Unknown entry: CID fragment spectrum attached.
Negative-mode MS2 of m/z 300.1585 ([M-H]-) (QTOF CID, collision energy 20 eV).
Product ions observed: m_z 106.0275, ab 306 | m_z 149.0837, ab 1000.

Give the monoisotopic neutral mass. 301.1651. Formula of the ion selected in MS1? C14H18N7O-. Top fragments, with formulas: 149.0837 C7H9N4-. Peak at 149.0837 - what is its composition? C7H9N4-. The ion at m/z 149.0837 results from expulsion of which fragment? C7H9N3O. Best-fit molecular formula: C14H19N7O. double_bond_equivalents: 9. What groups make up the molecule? nitrile; urea; pyrazole. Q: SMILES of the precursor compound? CC(NC(=O)Nc1nn(C(C)C)cc1C#N)c1cnn(C)c1.
